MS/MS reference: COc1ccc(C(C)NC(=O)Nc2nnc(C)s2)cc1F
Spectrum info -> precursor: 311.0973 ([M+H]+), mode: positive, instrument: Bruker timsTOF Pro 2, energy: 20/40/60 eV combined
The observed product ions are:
(75.0015,8)
(99.0015,5)
(103.0545,4)
(109.0450,4)
(116.0282,100)
(138.0479,9)
(142.0075,6)
(153.0715,34)
(159.0343,4)
(311.0977,16)
